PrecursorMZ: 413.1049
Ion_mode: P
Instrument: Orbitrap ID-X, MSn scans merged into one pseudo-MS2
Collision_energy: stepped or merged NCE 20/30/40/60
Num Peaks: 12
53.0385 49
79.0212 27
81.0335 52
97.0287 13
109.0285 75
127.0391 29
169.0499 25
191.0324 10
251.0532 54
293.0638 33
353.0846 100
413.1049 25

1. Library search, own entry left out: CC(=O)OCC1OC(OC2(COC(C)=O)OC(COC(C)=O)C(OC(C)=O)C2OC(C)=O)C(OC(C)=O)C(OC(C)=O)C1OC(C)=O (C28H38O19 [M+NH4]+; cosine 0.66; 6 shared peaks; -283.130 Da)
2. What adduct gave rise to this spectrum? [M+Na]+
3. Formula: C16H22O11
4. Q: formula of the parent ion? C16H22NaO11+
5. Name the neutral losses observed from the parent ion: C2H4O2 (acetic acid) to 353.0846; C6H10O5 (an anhydrohexose) to 251.0532
6. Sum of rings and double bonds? 6
7. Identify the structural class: Organic acids and derivatives / Carboxylic acids and derivatives
8. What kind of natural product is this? Carbohydrates / Saccharides / Disaccharides
9. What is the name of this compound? beta-D-Glucose pentaacetate
10. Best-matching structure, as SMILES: CC(=O)OCC1OC(OC(C)=O)C(OC(C)=O)C(OC(C)=O)C1OC(C)=O
11. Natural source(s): Wendlandia tinctoria
